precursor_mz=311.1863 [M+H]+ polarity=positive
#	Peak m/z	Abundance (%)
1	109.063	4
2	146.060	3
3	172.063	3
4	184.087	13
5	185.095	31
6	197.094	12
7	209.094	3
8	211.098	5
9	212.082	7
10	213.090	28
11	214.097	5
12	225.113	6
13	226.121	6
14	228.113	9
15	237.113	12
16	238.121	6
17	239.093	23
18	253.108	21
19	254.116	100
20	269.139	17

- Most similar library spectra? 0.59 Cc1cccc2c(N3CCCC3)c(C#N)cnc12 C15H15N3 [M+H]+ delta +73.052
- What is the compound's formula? C18H22N4O
- Interpreted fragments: 254.116 C14H14N4O+, 253.108 C14H13N4O+, 185.095 C11H11N3+
- Rings/DBs: 10
- Top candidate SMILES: COc1ccccc1-c1c(C)nn2c(NC(C)C)cc(C)nc12
- Which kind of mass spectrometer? Orbitrap ID-X
- Which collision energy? NCE 60
